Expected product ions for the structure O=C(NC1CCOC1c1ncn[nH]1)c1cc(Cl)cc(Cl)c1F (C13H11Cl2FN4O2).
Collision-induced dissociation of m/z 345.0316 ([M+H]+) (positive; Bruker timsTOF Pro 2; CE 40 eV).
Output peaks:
110.0718 = 7, 120.0563 = 2, 138.0668 = 6, 162.9516 = 6, 190.9468 = 100, 275.9989 = 2, 309.0103 = 3
CCS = 174.7
